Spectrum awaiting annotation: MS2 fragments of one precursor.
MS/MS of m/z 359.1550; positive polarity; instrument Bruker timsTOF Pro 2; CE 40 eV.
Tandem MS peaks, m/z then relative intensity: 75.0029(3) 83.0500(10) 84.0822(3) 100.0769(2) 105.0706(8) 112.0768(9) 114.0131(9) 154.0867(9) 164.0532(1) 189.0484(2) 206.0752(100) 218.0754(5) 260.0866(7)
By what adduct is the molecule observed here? [M+H]+. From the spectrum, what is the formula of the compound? C18H22N4O2S. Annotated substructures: amide; benzene ring. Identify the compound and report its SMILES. Cc1ccc(Cc2nnc(NC(=O)CCNC(=O)C3CCC3)s2)cc1.
